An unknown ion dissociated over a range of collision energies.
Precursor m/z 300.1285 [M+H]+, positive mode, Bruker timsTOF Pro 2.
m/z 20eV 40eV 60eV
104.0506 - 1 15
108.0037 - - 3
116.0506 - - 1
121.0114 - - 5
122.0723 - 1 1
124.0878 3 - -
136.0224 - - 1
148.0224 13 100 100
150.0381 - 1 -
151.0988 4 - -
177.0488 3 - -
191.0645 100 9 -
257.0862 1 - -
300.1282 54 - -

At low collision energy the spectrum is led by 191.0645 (C10H11N2S+); at high energy, 148.0224 (C8H6NS+) takes over.
Which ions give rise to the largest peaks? 191.0645 C10H11N2S+, 148.0224 C8H6NS+. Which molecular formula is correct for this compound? C15H17N5S. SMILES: c1ccc2nc(CN(C)Cc3nnc4n3CCC4)sc2c1.
